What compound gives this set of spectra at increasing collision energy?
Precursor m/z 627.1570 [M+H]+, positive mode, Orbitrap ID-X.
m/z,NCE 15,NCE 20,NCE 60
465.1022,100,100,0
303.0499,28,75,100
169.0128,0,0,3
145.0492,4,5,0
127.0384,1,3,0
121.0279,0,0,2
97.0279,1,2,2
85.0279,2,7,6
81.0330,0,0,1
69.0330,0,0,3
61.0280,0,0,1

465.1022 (C21H21O12+) rules the low-energy spectrum, and 303.0499 (C15H11O7+) rules the high-energy one.
{"formula": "C27H30O17", "class": "Phenylpropanoids and polyketides > Flavonoids", "name": "Linocinamarin", "smiles": "O=c1c(OC2OC(CO)C(O)C(O)C2O)c(-c2ccc(O)cc2)oc2c(OC3OC(CO)C(O)C(O)C3O)c(O)cc(O)c12"}
